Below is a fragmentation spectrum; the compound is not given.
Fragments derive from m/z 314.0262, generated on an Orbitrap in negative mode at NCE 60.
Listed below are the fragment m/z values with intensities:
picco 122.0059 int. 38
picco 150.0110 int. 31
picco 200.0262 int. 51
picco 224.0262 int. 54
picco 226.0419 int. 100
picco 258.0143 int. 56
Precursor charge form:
[M-H]-
Elemental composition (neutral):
C14H10ClN5S
Predicted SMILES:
Clc1ccc(C2C=C(c3cccs3)Nc3nnnn32)cc1
